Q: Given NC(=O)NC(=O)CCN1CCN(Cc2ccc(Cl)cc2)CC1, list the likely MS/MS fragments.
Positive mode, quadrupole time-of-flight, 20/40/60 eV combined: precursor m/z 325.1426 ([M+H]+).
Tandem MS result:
84.068: 2% "C4H8N2+" | 89.038: 7% "C7H5+" | 97.076: 4% "C5H9N2+" | 99.000: 3% | 125.016: 100% "C7H6Cl+" | 182.093: 2% "C8H12N3O2+" | 223.100: 19% "C12H16ClN2+" | 308.117: 76% "C15H19ClN3O2+"
